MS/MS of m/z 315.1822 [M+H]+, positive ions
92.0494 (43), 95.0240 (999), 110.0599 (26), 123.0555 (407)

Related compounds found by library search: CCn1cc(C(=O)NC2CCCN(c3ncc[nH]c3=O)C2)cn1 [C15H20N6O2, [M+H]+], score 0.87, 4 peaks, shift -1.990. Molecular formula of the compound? C17H22N4O2. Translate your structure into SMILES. CCn1cc(C(=O)N2CCC(Oc3cccc(C)n3)CC2)cn1. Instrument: Bruker timsTOF Pro 2. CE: 60 eV. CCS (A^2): 173.8.
